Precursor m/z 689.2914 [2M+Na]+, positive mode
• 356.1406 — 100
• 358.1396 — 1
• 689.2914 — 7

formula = C17H23N3O2S
instrument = Bruker timsTOF Pro 2
collision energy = 20 eV
ccs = 267.8
